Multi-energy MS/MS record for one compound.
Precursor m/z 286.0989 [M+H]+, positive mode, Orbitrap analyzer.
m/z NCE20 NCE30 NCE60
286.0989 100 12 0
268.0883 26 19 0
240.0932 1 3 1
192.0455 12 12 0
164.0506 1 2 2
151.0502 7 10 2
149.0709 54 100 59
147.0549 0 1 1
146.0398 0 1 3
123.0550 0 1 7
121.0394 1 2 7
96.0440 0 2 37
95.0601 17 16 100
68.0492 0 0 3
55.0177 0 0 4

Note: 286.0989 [C15H13FN3O2+] is the top peak at low CE, replaced by 95.0601 [C5H7N2+] once the energy is high.
{"fragments": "268.0883 C15H11FN3O+, 192.0455 C10H7FNO2+, 149.0709 C8H9N2O+, 95.0601 C5H7N2+", "formula": "C15H12FN3O2", "smiles": "O=C(Nc1cccnc1)C1CC(c2ccc(F)cc2)=NO1"}
